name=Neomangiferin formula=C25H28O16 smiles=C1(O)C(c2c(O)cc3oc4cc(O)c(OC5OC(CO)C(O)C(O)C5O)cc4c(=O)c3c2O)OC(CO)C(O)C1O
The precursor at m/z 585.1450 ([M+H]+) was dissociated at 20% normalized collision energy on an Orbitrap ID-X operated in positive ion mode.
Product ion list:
273.0402 19 C14H9O6+
285.0400 4 C15H9O6+
303.0502 54 C15H11O7+
327.0501 55 C17H11O7+
339.0496 4 C18H11O7+
357.0601 26 C18H13O8+
369.0604 40 C19H13O8+
387.0712 57 C19H15O9+
405.0816 69 C19H17O10+
423.0921 12 C19H19O11+
435.0922 48 C20H19O11+
447.0934 5 C21H19O11+
465.1028 100 C21H21O12+
489.1028 53 C23H21O12+
519.1136 52 C24H23O13+
531.1137 22 C25H23O13+
549.1246 52 C25H25O14+
567.1348 94 C25H27O15+
585.1456 35 C25H29O16+
